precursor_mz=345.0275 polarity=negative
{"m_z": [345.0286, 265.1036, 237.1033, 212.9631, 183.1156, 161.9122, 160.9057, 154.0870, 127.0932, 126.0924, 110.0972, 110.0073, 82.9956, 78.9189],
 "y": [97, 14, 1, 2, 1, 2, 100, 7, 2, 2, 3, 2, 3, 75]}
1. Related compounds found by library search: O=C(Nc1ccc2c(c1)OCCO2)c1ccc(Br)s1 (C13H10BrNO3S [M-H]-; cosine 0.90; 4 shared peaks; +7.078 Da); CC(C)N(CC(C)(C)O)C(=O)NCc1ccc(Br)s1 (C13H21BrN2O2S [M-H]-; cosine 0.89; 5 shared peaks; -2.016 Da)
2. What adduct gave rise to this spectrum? [M-H]-
3. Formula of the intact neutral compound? C13H19BrN2O2S
4. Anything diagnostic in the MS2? 78.9189 = bromide
5. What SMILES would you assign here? O=C(NCc1sccc1Br)N1CCCCC1CCO
6. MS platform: Bruker timsTOF Pro 2
7. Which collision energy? 20/40/60 eV combined
8. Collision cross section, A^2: 172.5
